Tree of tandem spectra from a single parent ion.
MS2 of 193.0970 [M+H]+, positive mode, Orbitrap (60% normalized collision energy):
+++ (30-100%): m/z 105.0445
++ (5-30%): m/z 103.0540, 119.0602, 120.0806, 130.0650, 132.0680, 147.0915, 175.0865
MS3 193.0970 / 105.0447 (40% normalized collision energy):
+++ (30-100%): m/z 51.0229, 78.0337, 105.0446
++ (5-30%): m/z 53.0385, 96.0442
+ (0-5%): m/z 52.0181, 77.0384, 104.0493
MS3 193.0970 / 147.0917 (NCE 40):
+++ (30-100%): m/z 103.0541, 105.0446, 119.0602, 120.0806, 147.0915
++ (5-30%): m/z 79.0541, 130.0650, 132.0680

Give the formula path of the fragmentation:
C10H13N2O2+, minus C4H8O2 gives C6H5N2+
C10H13N2O2+, minus CH2O2 gives C9H11N2+
{"formula": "C10H12N2O2", "smiles": "Nc1nc2c(cc1C(=O)O)CCCC2"}
